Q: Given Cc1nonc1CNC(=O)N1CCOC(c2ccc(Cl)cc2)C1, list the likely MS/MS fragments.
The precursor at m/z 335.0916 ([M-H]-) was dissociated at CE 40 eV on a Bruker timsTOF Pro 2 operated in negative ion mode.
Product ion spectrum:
+++, > 30 % at m/z 153.012,166.044.
++, 5–30 % at m/z 83.025,111.000,196.051.
+, ≤ 5 % at m/z 105.035,153.017,196.057.
Collision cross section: 180.0
